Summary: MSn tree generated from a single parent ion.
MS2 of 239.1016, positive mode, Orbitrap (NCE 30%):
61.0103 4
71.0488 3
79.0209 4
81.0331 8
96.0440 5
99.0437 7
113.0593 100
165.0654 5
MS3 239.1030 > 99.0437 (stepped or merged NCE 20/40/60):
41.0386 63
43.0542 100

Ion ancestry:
C11H15N2O4+ -(C6H8N2O2)-> C5H7O2+
1. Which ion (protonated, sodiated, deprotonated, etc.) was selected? [M+H-H2O]+
2. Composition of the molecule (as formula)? C11H16N2O5
3. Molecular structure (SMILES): C(OC)C(C)(CC(=O)O)NC(=O)c1cc(C)on1
